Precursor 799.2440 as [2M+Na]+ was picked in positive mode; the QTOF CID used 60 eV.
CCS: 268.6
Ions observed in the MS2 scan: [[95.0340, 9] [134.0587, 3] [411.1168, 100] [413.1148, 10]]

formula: C17H22F2N2O4S
smiles: C(F)(F)c1ccc(CS(=O)(=O)N2C(C(=O)N(C)C)CC3OCCC32)cc1
